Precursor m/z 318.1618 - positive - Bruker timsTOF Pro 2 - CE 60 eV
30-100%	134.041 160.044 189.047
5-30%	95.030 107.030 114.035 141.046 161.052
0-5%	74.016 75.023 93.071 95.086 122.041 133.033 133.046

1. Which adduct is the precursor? [M+H]+
2. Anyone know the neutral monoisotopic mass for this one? 317.1540
3. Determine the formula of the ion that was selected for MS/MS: C17H21FN3O2+
4. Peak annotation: 189.047 C10H6FN2O+; 161.052 C9H6FN2+; 160.044 C9H5FN2+; 95.086 C7H11+; 95.030 C6H4F+
5. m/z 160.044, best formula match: C9H5FN2+
6. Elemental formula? C17H20FN3O2
7. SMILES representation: c1cc(C(=O)NC2CCC(CO)CC2)nn1-c1ccc(F)cc1
8. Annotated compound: 1-(4-fluorophenyl)-N-[(1s,4s)-4-(hydroxymethyl)cyclohexyl]-1H-pyrazole-3-carboxamide
